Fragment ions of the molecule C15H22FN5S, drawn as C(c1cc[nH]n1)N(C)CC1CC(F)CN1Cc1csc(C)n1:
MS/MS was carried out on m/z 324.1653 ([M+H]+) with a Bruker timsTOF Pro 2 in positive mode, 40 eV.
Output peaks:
70.9952	8
112.0218	100
193.0796	3
213.0861	41
215.0826	3
